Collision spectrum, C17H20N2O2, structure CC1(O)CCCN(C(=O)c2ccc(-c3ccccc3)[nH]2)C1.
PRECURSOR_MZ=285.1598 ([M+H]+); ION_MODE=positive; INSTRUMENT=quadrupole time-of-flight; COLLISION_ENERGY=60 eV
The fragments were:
Major: [115.054]
Moderate: [98.097 [C6H12N+] 170.061 [C11H8NO+]]
Minor: [70.065 [C4H8N+] 142.065 [C10H8N+] 89.039]
